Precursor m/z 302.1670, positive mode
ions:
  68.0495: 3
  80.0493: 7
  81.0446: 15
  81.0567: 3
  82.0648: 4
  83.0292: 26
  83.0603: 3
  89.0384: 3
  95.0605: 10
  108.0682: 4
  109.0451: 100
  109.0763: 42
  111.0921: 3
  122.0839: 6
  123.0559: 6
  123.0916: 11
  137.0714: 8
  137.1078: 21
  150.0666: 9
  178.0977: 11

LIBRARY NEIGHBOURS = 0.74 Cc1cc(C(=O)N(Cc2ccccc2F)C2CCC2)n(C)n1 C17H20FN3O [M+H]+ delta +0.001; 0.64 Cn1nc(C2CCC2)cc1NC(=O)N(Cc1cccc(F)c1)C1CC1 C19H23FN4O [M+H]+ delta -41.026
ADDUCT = [M+H]+
CANDIDATE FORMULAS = C17H20FN3O (+2.3 ppm), C15H25FNO2P (-3.2 ppm), C7H18F3N9O (+3.6 ppm), C11H22F3N3O3 (-5.3 ppm), C12H26F2NO3P (-7.0 ppm); 20 CHNOPSFCl formulas within 10 ppm
FORMULA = C17H20FN3O
SMILES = CCc1cc(C(=O)N(Cc2cccc(F)c2)C2CC2)n(C)n1
INSTRUMENT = Bruker timsTOF Pro 2
COLLISION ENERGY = 60 eV
CCS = 173.3
